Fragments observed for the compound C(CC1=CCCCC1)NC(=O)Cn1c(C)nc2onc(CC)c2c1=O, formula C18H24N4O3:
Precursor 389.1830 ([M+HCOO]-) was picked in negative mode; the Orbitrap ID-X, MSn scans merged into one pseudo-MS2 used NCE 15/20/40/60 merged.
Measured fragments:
**small peaks [<5%]** 41.9982 / 65.9981 / 107.0609 / 135.0193 / 150.0668 / 151.0384 / 163.0381 / 165.0665 / 260.1401
**mid-size peaks [5-30%]** 44.9976 / 97.0404 / 178.0617
**big peaks [>30%]** 192.0776 / 343.1766
